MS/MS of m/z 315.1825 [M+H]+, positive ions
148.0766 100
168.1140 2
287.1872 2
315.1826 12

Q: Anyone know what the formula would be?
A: C17H22N4O2
Q: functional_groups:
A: amide, secondary amine, benzene ring, pyrazole
Q: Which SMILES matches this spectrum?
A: N1CCOc2ccccc2C1C(=O)Nc1cnn(CC(C)C)c1
Q: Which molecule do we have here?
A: N-[1-(2-methylpropyl)-1H-pyrazol-4-yl]-2,3,4,5-tetrahydro-1,4-benzoxazepine-5-carboxamide
Q: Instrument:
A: Bruker timsTOF Pro 2
Q: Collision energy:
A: 20 eV
Q: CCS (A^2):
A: 184.2
